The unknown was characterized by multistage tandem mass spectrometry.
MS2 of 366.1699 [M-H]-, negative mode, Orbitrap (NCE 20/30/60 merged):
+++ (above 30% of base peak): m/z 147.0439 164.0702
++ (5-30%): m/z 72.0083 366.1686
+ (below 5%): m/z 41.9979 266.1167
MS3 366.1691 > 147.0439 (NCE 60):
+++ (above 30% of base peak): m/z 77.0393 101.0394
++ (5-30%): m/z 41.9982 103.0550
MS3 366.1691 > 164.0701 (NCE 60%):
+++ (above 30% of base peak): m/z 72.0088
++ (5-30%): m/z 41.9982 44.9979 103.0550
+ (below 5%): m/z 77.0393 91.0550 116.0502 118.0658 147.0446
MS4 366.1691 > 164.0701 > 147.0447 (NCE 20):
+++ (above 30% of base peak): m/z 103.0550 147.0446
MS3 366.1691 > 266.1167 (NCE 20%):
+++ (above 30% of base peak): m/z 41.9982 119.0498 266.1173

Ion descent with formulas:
C22H24NO4- -(C5H8O2)-> C17H16NO2-
formula	C22H25NO4
class	Carboxylic acids and derivatives
smiles	CC1(C)CCc2cc(CC(=O)NC(Cc3ccccc3)C(=O)O)ccc2O1
